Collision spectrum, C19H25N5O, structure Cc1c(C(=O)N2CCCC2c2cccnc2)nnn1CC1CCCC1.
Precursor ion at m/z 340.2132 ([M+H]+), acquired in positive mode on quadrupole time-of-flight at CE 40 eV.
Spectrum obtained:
Intense [>30%] | 83.086 [C6H11+], 117.058 [C8H7N+], 130.066 [C9H8N+], 132.081 [C9H10N+]
Moderate [5-30%] | 120.081 [C8H10N+], 124.113, 136.113 [C9H14N+], 175.087 [C10H11N2O+]
Collision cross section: 192.7
